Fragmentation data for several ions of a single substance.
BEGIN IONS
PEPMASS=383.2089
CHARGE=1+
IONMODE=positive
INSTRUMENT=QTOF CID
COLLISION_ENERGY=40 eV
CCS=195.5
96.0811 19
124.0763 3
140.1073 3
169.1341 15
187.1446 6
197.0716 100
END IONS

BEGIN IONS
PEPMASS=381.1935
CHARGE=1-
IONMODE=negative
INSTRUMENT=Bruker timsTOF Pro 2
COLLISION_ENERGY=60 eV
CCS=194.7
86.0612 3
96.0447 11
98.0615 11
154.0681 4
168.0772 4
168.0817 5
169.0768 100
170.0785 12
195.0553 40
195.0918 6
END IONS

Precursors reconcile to 382.2016 from 383.2089 as [M+H]+, 382.2008 from 381.1935 as [M-H]-.
Question: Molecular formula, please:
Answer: C21H26N4O3
Question: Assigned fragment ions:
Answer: from the [M+H]+ precursor, 197.0716 C12H9N2O+; 187.1446 C9H19N2O2+; 169.1341 C9H17N2O+; 96.0811 C6H10N+
Question: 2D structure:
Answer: CN(C)C(=O)CC1(O)CCCN(C(=O)Nc2ccnc(-c3ccccc3)c2)C1
